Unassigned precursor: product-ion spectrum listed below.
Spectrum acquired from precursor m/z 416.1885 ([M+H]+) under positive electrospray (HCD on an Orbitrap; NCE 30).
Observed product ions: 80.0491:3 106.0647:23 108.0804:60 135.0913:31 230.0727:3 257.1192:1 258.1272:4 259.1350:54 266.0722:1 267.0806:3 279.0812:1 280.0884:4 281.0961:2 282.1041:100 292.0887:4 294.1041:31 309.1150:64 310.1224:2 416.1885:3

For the [M+H]+ case the neutral comes to 416.1885 - 1.0073 = 415.1812 Da.
formula_candidates=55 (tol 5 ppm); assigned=C26H26ClN3; error=-0.7 ppm; rdbe=15
Diagnostic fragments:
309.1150 C19H18ClN2+, loss of C7H9N
294.1041 C19H17ClN+, loss of C7H10N2
282.1041 C18H17ClN+, loss of C8H10N2
259.1350 C19H17N+, loss of C7H10ClN2
135.0913 C8H11N2+, loss of C18H16ClN
108.0804 C7H10N+, loss of C19H17ClN2
106.0647 C7H8N+, loss of C19H19ClN2
Product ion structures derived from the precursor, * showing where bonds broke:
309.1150 *N1CCC(=C2c3ccc(Cl)cc3CCc3cccnc32)CC1
294.1041 *CCC(CC*)=C1c2ccc(Cl)cc2CCc2cccnc21
108.0804 *Cc1cncc(C)c1
106.0647 *Cc1cncc(C)c1
Assign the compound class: Organoheterocyclic compounds / Benzocycloheptapyridines
Final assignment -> Rupatadine, C26H26ClN3, Cc1cncc(CN2CCC(=C3c4ccc(Cl)cc4CCc4cccnc43)CC2)c1
